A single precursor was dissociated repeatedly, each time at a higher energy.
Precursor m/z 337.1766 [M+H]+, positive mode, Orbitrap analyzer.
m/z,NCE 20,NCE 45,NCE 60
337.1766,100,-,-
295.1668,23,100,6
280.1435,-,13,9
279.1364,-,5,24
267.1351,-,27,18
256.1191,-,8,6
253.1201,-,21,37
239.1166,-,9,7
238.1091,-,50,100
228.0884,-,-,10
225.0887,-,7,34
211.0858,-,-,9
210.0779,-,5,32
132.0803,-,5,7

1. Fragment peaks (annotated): 295.1668 C16H19N6+, 279.1364 C15H15N6+, 267.1351 C14H15N6+, 253.1201 C13H13N6+, 238.1091 C13H12N5+, 210.0779 C11H8N5+
2. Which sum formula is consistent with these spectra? C18H20N6O
3. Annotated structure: CCn1cnc2c(Nc3ccc(N(C(C)=O)C4CC4)cc3)ncnc21
